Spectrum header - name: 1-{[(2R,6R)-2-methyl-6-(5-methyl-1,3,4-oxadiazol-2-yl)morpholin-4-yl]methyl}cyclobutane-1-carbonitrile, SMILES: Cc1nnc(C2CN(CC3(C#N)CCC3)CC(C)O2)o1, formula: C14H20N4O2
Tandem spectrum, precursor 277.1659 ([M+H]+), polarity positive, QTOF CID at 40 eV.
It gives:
# Peak m/z  I(rel)
67.054  0.06
70.065  0.04
84.081  0.12
94.065  0.21
95.062  0.07
111.056  0.20
112.076  1.00
123.092  0.16
135.092  0.05
137.108  0.14
163.124  0.06
165.103  0.19
165.140  0.20
193.134  0.17
196.109  0.21
